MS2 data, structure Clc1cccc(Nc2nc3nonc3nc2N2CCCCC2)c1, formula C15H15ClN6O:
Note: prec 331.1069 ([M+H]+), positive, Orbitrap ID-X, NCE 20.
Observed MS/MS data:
84.0804 = 9 (C5H10N+)
125.0154 = 4 (C7H6Cl+)
167.0340 = 10
331.1075 = 100 (C15H16ClN6O+)
